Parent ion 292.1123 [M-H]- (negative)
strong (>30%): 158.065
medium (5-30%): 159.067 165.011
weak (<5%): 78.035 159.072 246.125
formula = C14H19N3O2S
smiles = CC(C)(C)NC(=O)C1CSCN1C(=O)c1ccncc1
instrument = Bruker timsTOF Pro 2
collision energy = 20/40/60 eV combined
ccs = 165.5
